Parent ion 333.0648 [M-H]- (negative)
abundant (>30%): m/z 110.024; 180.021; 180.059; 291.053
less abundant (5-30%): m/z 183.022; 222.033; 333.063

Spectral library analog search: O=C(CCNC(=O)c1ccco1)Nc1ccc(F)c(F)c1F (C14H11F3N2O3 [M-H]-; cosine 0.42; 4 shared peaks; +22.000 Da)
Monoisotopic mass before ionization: 334.0720
Possible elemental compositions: C16H15ClN2O4 (+0.1 ppm), C11H12F2N4O6 (-1.2 ppm), C17H10F4N2O (-2.5 ppm), C10H16ClN6O3P (+3.2 ppm); 48 CHNOPSFCl formulas within 5 ppm
Assigned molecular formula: C16H15ClN2O4
What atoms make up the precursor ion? C16H14ClN2O4-
Structure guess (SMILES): O=C(NCCN1Cc2cc(Cl)ccc2OCC1=O)c1ccoc1
Instrument: Orbitrap ID-X
Energy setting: 20% (normalized)
